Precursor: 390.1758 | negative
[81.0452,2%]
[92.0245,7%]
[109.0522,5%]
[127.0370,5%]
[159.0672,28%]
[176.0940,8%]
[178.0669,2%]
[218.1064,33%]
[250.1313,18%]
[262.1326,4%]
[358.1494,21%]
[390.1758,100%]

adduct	[M-H]-
formula	C19H23F2N5O2
fragments	358.1494 C18H18F2N5O-; 250.1313 C11H16N5O2-; 159.0672 C8H7N4-
smiles	c1(N2CC(NC(=O)CCCc3cc(F)ccc3F)C(OC)C2)ccnc(N)n1
instrument	Bruker timsTOF Pro 2
collision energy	stepped 20/40/60 eV
ccs	198.1
